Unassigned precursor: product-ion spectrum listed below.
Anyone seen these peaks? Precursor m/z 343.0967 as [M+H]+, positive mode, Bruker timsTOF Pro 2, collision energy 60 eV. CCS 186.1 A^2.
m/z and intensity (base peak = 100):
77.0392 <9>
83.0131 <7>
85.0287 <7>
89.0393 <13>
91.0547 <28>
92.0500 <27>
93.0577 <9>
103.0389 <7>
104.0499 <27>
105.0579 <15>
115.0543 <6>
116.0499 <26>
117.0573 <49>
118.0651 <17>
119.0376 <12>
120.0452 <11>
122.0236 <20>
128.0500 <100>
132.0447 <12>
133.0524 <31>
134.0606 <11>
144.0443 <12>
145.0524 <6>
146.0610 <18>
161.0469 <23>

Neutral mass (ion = [M+H]+): 343.0967 - 1.0073 = 342.0894 Da.
Neutral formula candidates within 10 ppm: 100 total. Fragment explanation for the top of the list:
C14H16ClFN4O3 -0.2 ppm, 100%
C12H12F2N6O4 +1.8 ppm, 100%
C14H18N2O6S +2.5 ppm, 98%
C16H15N4O3P +3.6 ppm, 100%
Tied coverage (C14H18N2O6S / C12H12F2N6O4). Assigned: C14H18N2O6S | +2.5 ppm | RDBE 7
What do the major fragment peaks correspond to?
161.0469 C9H7NO2+, loss of C5H12NO4S
146.0610 C9H8NO+, loss of C5H11NO5S
144.0443 C9H6NO+, loss of C5H13NO5S
128.0500 C9H6N+, loss of C5H13NO6S
119.0376 C7H5NO+, loss of C7H14NO5S
104.0499 C7H6N+, loss of C7H13NO6S
92.0500 C6H6N+, loss of C8H13NO6S
Portions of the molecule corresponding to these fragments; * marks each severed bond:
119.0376 *C(=O)Nc1cccc(*)c1
92.0500 *Nc1cccc(*)c1
Structure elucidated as COC(C)(C(=O)O)C(=O)Nc1cccc(S(=O)(=O)NC2CC2)c1; its formula is C14H18N2O6S.
